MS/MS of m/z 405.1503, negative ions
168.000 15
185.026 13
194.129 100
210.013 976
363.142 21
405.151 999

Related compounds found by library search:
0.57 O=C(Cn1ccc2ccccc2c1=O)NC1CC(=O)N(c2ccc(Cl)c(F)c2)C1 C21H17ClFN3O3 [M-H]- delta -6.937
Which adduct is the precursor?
[M-H]-
Mass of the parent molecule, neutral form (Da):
406.1572
Empirical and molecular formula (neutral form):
C20H24ClFN4O2
Q: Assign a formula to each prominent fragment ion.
210.013 C10H6ClFNO-, 194.129 C10H16N3O-
Enter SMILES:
Cc1nn(C(C)C)c(C)c1CC(=O)NC1CC(=O)N(c2ccc(Cl)c(F)c2)C1
MS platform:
Bruker timsTOF Pro 2
Energy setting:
20 eV
Collision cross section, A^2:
201.5
